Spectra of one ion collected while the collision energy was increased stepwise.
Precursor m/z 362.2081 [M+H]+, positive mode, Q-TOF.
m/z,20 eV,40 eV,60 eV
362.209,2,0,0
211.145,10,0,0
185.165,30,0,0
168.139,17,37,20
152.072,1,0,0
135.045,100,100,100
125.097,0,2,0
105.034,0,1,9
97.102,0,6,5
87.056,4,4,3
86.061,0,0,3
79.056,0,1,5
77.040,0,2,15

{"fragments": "185.165 C10H21N2O+, 168.139 C10H18NO+, 135.045 C8H7O2+, 77.040 C6H5+", "formula": "C19H27N3O4", "smiles": "O=C(CC1CCCCC1)NCCNC(=O)NCc1ccc2c(c1)OCO2"}
